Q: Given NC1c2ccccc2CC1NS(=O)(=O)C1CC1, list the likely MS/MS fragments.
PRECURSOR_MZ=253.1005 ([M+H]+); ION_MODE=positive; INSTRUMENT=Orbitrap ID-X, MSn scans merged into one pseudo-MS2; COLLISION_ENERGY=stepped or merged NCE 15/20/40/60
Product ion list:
41.039	4
51.023	10
53.039	2
77.038	6
95.049	26
103.054	84
105.045	4
130.065	100
131.073	6
132.081	2
146.060	4
236.074	91
